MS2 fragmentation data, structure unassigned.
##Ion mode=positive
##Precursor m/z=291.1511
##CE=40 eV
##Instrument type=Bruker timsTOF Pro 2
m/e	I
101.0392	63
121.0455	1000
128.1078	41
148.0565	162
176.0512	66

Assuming [M+H]+, subtracting the adduct gives 291.1511 - 1.0073 = 290.1438 Da for the neutral.
Considering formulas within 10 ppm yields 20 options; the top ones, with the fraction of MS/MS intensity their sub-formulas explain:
C7H21F2N6O2P +2.3 ppm, 95%
C16H19FN2O2 +2.6 ppm, 100%
C16H22N2OS -5.0 ppm, 83%
C9H16F2N8O +8.0 ppm, 83%
C11H22N4O3S +8.8 ppm, 95%
C16H19FN2O2 explains the most fragment signal, so it is taken as the formula (+2.6 ppm, 8 rings plus double bonds).
Product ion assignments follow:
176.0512 C10H7FNO+, loss of C6H13NO
148.0565 C9H7FN+, loss of C7H13NO2
128.1078 C7H14NO+, loss of C9H6FNO
Conclusion: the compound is OCC1CCN(Cc2coc(-c3ccc(F)cc3)n2)CC1, formula C16H19FN2O2.
